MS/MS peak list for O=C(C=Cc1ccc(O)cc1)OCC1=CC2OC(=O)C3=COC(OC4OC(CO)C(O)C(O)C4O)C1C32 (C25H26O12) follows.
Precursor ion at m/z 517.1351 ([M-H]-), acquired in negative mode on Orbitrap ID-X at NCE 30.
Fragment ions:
147.0449 100
163.0398 44
191.0345 40
119.0498 6
89.0243 4
